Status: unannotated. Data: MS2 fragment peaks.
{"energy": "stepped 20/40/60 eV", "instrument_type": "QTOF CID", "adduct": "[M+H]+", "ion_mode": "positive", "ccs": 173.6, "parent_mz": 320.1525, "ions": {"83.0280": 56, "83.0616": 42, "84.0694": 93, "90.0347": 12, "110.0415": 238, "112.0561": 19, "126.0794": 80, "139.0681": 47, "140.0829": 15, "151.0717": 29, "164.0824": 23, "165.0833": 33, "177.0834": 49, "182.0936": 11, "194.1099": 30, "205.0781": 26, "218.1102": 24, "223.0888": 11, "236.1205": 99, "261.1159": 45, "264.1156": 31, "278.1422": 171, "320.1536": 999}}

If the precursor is [M+H]+, then M = 320.1525 - 1.0073 = 319.1452 Da.
Taking C15H18FN5O2 from the 34 candidates at 10 ppm (+2.4 ppm error, RDBE 9).
Fragment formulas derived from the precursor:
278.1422 C13H17FN5O+, loss of ketene (C2H2O)
236.1205 C12H15FN3O+, loss of C3H4N2O
177.0834 C10H10FN2+, loss of C5H9N3O2
110.0415 C6H5FN+, loss of C9H14N4O2
84.0694 C4H8N2+, loss of C11H11FN3O2
The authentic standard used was N-{1-[(5-fluoropyridin-2-yl)methyl]-3-(3-methyl-1,2,4-oxadiazol-5-yl)pyrrolidin-3-yl}acetamide, C15H18FN5O2, SMILES CC(=O)NC1(c2nc(C)no2)CCN(Cc2ccc(F)cn2)C1.
